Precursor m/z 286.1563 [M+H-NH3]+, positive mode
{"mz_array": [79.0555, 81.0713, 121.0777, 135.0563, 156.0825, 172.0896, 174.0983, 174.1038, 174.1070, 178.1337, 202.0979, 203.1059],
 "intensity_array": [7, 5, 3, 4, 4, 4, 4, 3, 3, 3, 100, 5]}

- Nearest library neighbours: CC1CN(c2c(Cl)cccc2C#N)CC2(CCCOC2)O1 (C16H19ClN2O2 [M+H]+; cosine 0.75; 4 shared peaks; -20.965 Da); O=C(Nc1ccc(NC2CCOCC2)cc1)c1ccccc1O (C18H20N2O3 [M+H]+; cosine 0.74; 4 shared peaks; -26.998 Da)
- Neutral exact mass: 302.1743
- Molecular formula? C16H22N4O2
- Molecular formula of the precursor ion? C16H20N3O2+
- Product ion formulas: 202.0979 C11H12N3O+, 81.0713 C6H9+, 79.0555 C6H7+
- What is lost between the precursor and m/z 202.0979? C5H8O
- Deduced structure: CC(C)(C)C#CC(=O)N1CCCCC1c1[nH]ncc1C(N)=O
- Instrument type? Bruker timsTOF Pro 2
- CE: 40 eV
- Collision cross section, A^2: 165.5
